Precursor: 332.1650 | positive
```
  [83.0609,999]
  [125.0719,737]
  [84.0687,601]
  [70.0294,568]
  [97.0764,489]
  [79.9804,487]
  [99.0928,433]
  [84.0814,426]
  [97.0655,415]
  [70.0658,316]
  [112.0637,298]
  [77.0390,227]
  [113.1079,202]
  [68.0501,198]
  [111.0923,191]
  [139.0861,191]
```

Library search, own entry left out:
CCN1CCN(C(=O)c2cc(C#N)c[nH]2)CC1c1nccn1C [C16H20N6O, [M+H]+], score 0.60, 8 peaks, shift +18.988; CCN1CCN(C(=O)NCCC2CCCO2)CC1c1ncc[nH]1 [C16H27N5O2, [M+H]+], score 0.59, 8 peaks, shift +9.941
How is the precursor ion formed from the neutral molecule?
[M+H]+
Formulas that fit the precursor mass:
C14H25N3O4S (+3.5 ppm), C12H22FN7OS (-4.0 ppm), C14H25F4NOS (-4.8 ppm), C15H26FN3S2 (+7.6 ppm); 43 CHNOPSFCl formulas within 10 ppm
What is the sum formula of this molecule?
C14H25N3O4S
Annotate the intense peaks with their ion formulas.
125.0719 C6H9N2O+; 99.0928 C5H11N2+; 97.0764 C5H9N2+; 84.0814 C5H10N+; 84.0687 C4H8N2+; 83.0609 C4H7N2+; 79.9804 H2NO2S+; 70.0294 C3H4NO+
Functional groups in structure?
amide, tertiary amine, sulfonamide, piperazine
Which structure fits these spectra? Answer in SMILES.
C=C(C)C1OCCC1C(=O)N1CCN(CCS(N)(=O)=O)CC1
Proposed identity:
rac-2-{4-[(2R,3S)-2-(prop-1-en-2-yl)oxolane-3-carbonyl]piperazin-1-yl}ethane-1-sulfonamide
Instrument:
Bruker timsTOF Pro 2
CE:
60 eV
CCS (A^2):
181.9
